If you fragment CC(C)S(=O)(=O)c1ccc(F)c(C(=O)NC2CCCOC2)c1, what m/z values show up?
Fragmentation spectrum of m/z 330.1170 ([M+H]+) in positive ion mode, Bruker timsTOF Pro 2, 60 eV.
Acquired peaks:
94.022 (0.38)
121.033 (0.02)
122.017 (1.00)
135.049 (0.02)
139.044 (0.04)
165.997 (0.03)
186.987 (0.17)
205.091 (0.06)
